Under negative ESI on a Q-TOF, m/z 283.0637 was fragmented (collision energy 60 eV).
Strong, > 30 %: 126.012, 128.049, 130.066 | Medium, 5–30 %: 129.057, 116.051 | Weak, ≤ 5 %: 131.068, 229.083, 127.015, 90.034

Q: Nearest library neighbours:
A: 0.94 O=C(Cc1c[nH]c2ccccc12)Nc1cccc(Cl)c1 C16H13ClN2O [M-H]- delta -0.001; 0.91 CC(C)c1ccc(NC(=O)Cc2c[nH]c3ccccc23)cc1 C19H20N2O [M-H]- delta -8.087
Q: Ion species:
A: [M-H]-
Q: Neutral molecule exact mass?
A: 284.0716
Q: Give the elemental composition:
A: C16H13ClN2O
Q: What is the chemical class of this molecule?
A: Organoheterocyclic compounds > Indoles and derivatives
Q: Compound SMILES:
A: O=C(Cc1c[nH]c2ccccc12)Nc1ccc(Cl)cc1
Q: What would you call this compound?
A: N-(4-chlorophenyl)-2-(1H-indol-3-yl)acetamide
